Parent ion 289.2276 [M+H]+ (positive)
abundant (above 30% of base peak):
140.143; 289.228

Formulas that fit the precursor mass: C18H28N2O (+0.6 ppm), C15H29FN2O2 (-3.4 ppm). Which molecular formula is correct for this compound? C18H28N2O. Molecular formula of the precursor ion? C18H29N2O+. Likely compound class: Amino acids, peptides, and analogues. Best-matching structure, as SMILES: N(C(=O)C1CCCCN1CCCC)c1c(C)cccc1C. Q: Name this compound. Levobupivacaine. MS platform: Orbitrap ID-X. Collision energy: NCE 20.
